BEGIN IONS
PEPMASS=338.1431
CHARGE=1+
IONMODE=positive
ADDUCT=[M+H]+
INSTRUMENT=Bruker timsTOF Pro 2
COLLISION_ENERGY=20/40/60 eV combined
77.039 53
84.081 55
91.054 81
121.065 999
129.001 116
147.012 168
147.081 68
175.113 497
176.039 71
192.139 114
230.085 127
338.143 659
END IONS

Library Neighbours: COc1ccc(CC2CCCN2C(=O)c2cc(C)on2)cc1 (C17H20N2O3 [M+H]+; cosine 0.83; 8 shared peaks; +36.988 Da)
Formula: C17H23NO4S
Diagnostic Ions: 121.065 = methoxybenzyl, 91.054 = benzyl/tropylium, 77.039 = phenyl
Smiles: COc1ccc(CC2CCCN2C(=O)C2CCS(=O)(=O)C2)cc1
